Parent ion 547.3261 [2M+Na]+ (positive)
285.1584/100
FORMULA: C15H22N2O2
PRECURSOR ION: C30H44N4NaO4+
FRAGMENTS: 285.1584 C15H22N2NaO2+
INSTRUMENT: Bruker timsTOF Pro 2
COLLISION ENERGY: stepped 20/40/60 eV
CCS: 251.2
